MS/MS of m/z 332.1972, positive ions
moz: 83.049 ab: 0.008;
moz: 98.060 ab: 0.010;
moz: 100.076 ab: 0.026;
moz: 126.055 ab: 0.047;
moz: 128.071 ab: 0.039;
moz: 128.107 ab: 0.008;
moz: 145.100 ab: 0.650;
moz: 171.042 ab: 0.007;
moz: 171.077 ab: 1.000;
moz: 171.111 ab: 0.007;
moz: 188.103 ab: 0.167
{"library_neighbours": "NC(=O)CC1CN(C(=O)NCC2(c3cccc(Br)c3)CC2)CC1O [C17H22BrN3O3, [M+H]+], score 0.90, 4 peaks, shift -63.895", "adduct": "[M+H]+", "formula": "C18H25N3O3", "precursor_ion": "C18H26N3O3+", "fragments": "188.103 C7H14N3O3+, 171.077 C7H11N2O3+, 128.071 C6H10NO2+, 126.055 C6H8NO2+", "smiles": "c12ccc(C)cc1C(NC(=O)NCC1CCC(C(N)=O)O1)C(C)C2", "instrument": "Orbitrap ID-X", "collision_energy": "20% (normalized)"}
